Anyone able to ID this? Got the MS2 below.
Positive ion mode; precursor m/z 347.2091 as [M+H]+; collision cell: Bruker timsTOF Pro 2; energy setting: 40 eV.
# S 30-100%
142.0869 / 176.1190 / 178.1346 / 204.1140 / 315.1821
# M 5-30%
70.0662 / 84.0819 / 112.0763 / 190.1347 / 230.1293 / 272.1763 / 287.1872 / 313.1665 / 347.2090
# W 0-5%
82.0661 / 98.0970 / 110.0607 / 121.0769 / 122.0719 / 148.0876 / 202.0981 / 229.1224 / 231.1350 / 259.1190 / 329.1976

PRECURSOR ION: C18H27N4O3+
DIAGNOSTIC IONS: 84.0819 = tetrahydropyridinium (piperidine type)
FORMULA: C18H26N4O3
SMILES: COC(=O)N1CCCC(C(=O)Nc2ccc(N3CCCCC3)nc2)C1
